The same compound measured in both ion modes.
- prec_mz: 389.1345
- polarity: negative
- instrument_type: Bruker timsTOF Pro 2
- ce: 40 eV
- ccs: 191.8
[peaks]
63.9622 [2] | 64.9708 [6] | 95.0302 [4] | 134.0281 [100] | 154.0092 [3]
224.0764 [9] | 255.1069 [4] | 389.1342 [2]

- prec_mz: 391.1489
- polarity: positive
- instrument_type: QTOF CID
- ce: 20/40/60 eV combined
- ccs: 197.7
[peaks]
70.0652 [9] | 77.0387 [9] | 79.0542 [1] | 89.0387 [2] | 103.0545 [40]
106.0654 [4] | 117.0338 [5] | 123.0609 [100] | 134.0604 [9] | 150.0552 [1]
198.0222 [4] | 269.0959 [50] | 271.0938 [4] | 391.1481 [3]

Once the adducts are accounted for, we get 390.1418 from 389.1345 as [M-H]-, 390.1416 from 391.1489 as [M+H]+.
1. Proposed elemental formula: C20H23FN2O3S
2. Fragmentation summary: from the [M+H]+ precursor, 134.0604 C8H8NO+; 123.0609 C8H8F+; 103.0545 C8H7+; 77.0387 C6H5+; 70.0652 C4H8N+
3. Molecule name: N-[1-(4-fluorophenyl)ethyl]-2-methyl-5-(pyrrolidine-1-sulfonyl)benzamide
4. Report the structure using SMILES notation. Cc1ccc(S(=O)(=O)N2CCCC2)cc1C(=O)NC(C)c1ccc(F)cc1
